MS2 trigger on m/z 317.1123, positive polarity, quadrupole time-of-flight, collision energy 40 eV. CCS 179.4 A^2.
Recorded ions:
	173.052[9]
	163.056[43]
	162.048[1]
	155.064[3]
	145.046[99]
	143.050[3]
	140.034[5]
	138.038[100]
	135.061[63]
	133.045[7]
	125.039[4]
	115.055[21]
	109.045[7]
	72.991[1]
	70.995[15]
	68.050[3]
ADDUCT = [M+H]+
FORMULA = C17H17FN2OS
SMILES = O=C(NCc1csc(C2CC2)n1)C1CC1c1ccc(F)cc1
